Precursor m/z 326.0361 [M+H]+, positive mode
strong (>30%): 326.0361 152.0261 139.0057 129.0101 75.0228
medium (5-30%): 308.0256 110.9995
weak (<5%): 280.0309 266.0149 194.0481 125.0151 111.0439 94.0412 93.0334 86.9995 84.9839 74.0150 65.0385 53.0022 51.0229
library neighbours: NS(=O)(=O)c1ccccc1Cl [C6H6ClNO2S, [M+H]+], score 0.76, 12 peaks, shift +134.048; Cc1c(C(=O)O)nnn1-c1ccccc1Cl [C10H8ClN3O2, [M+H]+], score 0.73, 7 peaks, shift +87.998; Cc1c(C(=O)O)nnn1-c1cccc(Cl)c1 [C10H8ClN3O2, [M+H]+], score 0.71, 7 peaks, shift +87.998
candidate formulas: C13H12ClN3O3S (+0.1 ppm), C9H2F3N9O2 (+1.4 ppm), C8H12ClF4N3O2S (+4.1 ppm), C14H4F5N3O (+4.2 ppm); 50 CHNOPSFCl formulas within 5 ppm
formula: C13H12ClN3O3S
neutral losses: H2O (water) to 308.0256
smiles: CC(=NNC1=NC(=O)C(CC(=O)O)S1)c1ccc(Cl)cc1
instrument: Orbitrap ID-X, MSn scans merged into one pseudo-MS2
collision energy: stepped or merged NCE 20/30/40/60
